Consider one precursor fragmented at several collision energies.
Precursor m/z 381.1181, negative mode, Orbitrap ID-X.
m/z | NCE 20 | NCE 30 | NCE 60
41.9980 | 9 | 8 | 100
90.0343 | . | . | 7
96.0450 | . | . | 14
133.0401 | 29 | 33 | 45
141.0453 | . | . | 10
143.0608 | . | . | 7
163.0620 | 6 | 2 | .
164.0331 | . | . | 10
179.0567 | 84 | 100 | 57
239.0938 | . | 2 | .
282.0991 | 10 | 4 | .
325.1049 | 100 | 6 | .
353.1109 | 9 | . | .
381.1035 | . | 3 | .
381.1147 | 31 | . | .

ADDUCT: [M-H]-
FORMULA: C15H14N10O3
SMILES: Cn1ccnc1C1(CNC(=O)c2ccc(-c3nn[nH]n3)cn2)NC(=O)NC1=O
